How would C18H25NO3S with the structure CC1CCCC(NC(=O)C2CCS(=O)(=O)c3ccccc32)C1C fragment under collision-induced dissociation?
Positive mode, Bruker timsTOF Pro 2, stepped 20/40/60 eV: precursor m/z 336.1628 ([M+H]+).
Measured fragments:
91.0546 103
111.1175 105
115.0552 185
116.0628 465
117.0702 256
134.0194 97
135.0269 248
151.0223 152
181.0326 999
209.0272 693
226.0536 682
336.1626 819
